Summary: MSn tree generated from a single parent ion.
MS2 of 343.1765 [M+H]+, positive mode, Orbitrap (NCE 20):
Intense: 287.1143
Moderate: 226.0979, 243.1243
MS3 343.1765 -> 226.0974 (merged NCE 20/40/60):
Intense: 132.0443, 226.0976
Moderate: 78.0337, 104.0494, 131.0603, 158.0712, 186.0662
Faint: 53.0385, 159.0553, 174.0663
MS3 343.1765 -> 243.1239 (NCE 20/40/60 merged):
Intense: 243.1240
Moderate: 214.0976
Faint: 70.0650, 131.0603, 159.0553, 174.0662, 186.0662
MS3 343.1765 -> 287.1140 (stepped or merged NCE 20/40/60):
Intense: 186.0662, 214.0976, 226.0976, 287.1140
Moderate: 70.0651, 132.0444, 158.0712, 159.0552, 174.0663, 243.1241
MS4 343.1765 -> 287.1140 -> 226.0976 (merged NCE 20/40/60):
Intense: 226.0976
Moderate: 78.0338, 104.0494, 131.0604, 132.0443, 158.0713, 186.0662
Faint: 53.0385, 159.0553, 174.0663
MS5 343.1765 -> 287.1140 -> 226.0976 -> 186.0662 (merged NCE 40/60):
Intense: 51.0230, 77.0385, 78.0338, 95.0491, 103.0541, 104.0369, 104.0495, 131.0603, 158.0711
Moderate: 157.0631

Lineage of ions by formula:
C18H23N4O3+ -(C5H11NO2)-> C13H12N3O+
C18H23N4O3+ -(C5H8O2)-> C13H15N4O+
C18H23N4O3+ -(C4H8)-> C14H15N4O3+ -(CH3NO2)-> C13H12N3O+ -(C3H4)-> C10H8N3O+
1. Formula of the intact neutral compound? C18H22N4O3
2. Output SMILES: CC(C)(C)OC(=O)N1CC(Cn2nc(-c3cccnc3)ccc2=O)C1
